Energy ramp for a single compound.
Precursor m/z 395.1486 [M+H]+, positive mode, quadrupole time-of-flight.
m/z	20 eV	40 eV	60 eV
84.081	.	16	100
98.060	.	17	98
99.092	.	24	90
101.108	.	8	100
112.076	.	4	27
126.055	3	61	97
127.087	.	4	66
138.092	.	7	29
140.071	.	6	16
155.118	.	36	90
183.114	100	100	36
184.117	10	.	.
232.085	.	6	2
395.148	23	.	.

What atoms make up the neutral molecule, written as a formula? C18H23ClN4O4
Which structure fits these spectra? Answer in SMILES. COc1cc(-c2noc(CCC(=O)N3CCNC(C)C3)n2)cc(Cl)c1OC
